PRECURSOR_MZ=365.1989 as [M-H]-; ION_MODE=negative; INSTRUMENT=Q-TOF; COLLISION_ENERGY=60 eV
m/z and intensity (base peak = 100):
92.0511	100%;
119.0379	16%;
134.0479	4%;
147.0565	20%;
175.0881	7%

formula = C21H26N4O2
smiles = NC(=O)Nc1ccc(C(=O)NCC2CCN(CCc3ccccc3)C2)cc1
